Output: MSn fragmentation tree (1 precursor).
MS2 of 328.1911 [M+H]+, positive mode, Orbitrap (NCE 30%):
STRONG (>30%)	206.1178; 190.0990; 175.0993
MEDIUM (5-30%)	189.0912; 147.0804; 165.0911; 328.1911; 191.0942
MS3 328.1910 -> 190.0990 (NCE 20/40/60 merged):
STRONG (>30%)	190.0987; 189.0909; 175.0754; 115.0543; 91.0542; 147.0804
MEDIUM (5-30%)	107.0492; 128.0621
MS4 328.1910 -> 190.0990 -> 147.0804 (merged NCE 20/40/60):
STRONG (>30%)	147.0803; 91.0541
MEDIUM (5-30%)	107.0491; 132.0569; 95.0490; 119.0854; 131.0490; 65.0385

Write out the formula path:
C20H26NO3+ -(C8H12NO)-> C12H14O2+ -(C2H3O)-> C10H11O+
1. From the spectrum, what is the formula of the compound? C20H25NO3
2. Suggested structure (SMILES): CCc1ccc(OCC2NCCc3cc(OC)c(OC)cc32)cc1
